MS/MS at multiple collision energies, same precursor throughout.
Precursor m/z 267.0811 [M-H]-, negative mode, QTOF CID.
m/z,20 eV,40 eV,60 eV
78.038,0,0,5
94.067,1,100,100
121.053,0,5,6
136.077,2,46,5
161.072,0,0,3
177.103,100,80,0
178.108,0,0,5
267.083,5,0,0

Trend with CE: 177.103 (C10H13N2O-) dominant early, 94.067 (C6H8N-) dominant late.
Q: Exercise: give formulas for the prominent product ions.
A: 177.103 C10H13N2O-; 94.067 C6H8N-
Q: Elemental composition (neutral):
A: C12H16N2O3S
Q: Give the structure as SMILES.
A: Cc1ccc(C(=O)NC2(C(=O)O)CCSC2)n1C
